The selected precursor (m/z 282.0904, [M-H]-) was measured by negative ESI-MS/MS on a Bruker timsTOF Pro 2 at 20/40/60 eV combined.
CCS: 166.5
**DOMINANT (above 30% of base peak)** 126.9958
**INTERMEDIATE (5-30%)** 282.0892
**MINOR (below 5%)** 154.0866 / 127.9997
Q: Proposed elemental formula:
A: C14H18ClNO3
Q: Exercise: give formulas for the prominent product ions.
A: 154.0866 C8H12NO2-, 126.9958 C6H4ClO-
Q: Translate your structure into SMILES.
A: O=C(O)C1CCCN(CCOc2cccc(Cl)c2)C1
Q: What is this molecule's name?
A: 1-[2-(3-chlorophenoxy)ethyl]piperidine-3-carboxylic acid
